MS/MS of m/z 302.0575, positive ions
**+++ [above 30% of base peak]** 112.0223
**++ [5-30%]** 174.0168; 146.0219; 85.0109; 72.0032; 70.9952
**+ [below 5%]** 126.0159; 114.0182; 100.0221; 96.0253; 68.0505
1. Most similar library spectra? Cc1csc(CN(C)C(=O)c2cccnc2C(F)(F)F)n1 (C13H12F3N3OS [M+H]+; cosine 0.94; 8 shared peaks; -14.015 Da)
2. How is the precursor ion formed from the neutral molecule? [M+H]+
3. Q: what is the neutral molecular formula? C12H10F3N3OS
4. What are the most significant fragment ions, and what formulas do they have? 174.0168 C7H3F3NO+, 146.0219 C6H3F3N+
5. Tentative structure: Cc1csc(CNC(=O)c2ccc(C(F)(F)F)nc2)n1
6. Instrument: Bruker timsTOF Pro 2
7. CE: 40 eV
8. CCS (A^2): 167.2
